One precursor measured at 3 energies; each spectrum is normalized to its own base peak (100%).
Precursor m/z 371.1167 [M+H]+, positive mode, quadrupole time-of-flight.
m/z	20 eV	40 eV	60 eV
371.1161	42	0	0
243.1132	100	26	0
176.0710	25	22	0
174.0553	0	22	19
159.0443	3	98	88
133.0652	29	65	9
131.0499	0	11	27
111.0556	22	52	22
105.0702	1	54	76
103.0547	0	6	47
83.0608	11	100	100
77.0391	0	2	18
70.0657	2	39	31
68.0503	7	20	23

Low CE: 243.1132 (C14H15N2O2+) most intense. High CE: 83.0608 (C4H7N2+) most intense.
Main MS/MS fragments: 243.1132 C14H15N2O2+, 176.0710 C10H10NO2+, 174.0553 C10H8NO2+, 159.0443 C10H7O2+, 133.0652 C9H9O+, 131.0499 C9H7O+, 111.0556 C5H7N2O+, 105.0702 C8H9+
Based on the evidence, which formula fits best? C20H19ClN2O3
Enter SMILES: O=C(NC1CCNC1)c1oc2ccccc2c1COc1ccccc1Cl
